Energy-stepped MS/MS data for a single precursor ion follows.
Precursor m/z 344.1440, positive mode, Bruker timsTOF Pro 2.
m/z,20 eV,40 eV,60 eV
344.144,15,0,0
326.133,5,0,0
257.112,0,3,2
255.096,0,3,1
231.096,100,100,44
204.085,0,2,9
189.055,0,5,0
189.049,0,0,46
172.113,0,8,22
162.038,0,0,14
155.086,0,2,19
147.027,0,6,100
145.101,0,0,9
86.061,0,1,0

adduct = [M+H]+
fragments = 231.096 C13H15N2S+; 189.049 C10H9N2S+
formula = C18H21N3O2S
smiles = CC(=O)NC(C)C(=O)Nc1nc(-c2ccc3c(c2)CCCC3)cs1
name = 2-acetamido-N-[4-(5,6,7,8-tetrahydronaphthalen-2-yl)-1,3-thiazol-2-yl]propanamide
